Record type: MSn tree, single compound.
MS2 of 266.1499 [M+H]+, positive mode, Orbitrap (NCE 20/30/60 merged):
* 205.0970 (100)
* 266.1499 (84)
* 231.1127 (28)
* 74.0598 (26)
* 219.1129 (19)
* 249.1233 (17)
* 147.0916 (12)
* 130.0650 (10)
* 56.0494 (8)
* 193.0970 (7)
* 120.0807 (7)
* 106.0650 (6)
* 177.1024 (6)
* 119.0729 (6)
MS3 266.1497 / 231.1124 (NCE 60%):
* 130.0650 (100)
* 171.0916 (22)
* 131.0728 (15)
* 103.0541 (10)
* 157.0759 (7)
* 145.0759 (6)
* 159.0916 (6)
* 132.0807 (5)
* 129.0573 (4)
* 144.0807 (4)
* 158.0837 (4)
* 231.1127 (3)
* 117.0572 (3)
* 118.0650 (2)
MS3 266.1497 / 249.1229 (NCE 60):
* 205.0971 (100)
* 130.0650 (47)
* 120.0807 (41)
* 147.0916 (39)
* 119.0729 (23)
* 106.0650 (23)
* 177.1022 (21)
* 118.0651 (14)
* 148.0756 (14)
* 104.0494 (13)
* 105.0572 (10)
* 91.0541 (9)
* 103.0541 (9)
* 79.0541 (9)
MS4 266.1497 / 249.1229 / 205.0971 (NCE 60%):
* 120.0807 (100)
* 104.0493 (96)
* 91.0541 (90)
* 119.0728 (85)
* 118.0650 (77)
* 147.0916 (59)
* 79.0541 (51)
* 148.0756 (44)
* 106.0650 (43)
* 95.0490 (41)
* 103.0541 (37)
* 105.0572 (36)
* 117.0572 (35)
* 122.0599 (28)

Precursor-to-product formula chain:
C13H20N3O3+, minus H5NO gives C13H15N2O2+
C13H20N3O3+, minus H3N gives C13H17N2O3+, minus C2H4O gives C11H13N2O2+
Formula: C13H19N3O3
Smiles: NCC(O)CNc1ccc(N2CCOCC2=O)cc1
